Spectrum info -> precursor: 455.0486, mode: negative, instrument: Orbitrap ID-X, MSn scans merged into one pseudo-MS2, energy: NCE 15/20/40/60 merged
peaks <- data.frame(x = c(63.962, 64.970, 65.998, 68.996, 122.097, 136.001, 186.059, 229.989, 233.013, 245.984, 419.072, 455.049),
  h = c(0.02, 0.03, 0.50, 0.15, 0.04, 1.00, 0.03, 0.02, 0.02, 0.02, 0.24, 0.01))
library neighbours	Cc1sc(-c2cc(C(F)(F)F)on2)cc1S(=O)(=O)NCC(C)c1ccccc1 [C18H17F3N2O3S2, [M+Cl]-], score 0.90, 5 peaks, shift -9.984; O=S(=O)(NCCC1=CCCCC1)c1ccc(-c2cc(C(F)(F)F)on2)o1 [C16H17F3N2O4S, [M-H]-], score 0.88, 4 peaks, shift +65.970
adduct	[M+Cl]-
formula	C17H19F3N2O3S2
precursor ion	C17H19ClF3N2O3S2-
smiles	Cc1sc(-c2cc(C(F)(F)F)on2)cc1S(=O)(=O)NCCC1=CCCCC1
name	N-[2-(CYCLOHEX-1-EN-1-YL)ETHYL]-2-METHYL-5-[5-(TRIFLUOROMETHYL)-1,2-OXAZOL-3-YL]THIOPHENE-3-SULFONAMIDE
